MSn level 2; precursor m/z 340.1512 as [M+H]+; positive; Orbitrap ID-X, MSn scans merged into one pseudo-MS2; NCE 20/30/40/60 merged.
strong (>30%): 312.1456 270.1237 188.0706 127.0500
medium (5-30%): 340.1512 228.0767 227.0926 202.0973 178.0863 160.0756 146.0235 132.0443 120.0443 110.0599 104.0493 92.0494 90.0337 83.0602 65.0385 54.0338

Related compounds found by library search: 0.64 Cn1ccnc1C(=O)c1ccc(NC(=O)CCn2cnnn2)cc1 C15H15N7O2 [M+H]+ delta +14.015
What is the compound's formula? C16H17N7O2
Proposed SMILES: n1nncn1CCCC(=O)Nc1cccc(C(=O)c2nccn2C)c1
